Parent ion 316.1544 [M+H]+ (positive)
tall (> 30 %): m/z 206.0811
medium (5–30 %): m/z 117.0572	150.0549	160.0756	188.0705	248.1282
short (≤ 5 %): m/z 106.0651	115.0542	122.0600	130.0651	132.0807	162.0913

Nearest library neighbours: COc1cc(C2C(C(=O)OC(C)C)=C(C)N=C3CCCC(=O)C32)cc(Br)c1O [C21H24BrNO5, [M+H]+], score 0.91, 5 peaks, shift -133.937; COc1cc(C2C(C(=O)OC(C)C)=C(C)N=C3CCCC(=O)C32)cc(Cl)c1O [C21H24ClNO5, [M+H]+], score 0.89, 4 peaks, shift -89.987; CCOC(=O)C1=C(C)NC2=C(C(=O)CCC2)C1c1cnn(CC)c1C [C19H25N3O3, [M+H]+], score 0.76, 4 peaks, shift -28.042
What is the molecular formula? C18H21NO4
Assigned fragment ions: 248.1282 C14H18NO3+, 206.0811 C11H12NO3+, 188.0705 C11H10NO2+, 160.0756 C10H10NO+, 150.0549 C8H8NO2+, 117.0572 C8H7N+, 106.0651 C7H8N+
Which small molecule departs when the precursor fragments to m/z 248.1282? C4H4O
Putative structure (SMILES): CC1=C(C(=O)OC(C)C)C(c2ccco2)C2=C(CCCC2=O)N1
Which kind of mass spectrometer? Orbitrap ID-X, MSn scans merged into one pseudo-MS2
CE: stepped or merged NCE 20/30/40/60
